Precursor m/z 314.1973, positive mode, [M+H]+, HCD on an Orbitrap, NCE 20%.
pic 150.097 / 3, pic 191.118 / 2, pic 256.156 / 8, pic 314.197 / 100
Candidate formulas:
C17H23N5O (-0.8 ppm), C16H27NO5 (+3.5 ppm), C14H24FN5O2 (-4.4 ppm); 9 CHNOPSFCl formulas within 5 ppm
Formula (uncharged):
C17H23N5O
Annotated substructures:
pyridine, morpholine, pyrimidine
Proposed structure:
Cc1cnc(NCc2ccnc(N3CCOC(C)C3)c2)nc1C
